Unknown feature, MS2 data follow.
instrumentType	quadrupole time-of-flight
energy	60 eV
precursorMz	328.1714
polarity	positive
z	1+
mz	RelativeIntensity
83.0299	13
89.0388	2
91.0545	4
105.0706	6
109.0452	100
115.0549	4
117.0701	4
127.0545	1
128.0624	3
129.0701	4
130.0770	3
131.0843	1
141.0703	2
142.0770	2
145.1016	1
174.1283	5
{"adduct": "[M+H]+", "formula": "C20H22FNO2", "groups": "amide; alcohol; benzene ring; piperidine; aryl fluoride", "smiles": "O=C(Cc1ccccc1F)N1CCC(c2ccccc2CO)CC1", "name": "2-(2-fluorophenyl)-1-{4-[2-(hydroxymethyl)phenyl]piperidin-1-yl}ethan-1-one"}
